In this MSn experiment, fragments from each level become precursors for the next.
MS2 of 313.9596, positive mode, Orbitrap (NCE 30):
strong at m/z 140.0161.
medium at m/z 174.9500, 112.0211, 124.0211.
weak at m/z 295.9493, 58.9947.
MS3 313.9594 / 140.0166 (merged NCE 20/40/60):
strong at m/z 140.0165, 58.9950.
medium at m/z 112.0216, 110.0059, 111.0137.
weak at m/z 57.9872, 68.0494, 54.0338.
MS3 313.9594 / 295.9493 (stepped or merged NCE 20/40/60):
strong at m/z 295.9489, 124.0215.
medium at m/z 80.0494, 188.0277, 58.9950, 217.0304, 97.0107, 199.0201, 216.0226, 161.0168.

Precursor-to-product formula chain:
C10H9BrN3O2S+, minus C4H3BrN2O gives C6H6NOS+
C10H9BrN3O2S+, minus H2O gives C10H7BrN3OS+
{"adduct": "[M+H]+", "formula": "C10H8BrN3O2S", "smiles": "Brc1cnc(OC2(c3nccs3)COC2)nc1"}
